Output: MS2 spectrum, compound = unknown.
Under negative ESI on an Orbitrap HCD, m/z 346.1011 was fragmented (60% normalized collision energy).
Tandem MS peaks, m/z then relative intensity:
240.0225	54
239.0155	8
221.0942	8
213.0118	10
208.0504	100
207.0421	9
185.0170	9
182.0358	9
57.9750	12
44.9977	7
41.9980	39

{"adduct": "[M-H]-", "neutral_mass": "347.1092", "precursor_ion": "C20H16N3OS-", "fragments": "240.0225 C12H6N3OS-, 41.9980 CNO-", "diagnostic_ions": "41.9980 = cyanate", "formula": "C20H17N3OS", "rdbe": "14", "groups": "amide, benzene ring, imidazole, thiazole", "smiles": "Cc1ccc(C(=O)Nc2cccc(-c3cn4ccsc4n3)c2)cc1C"}
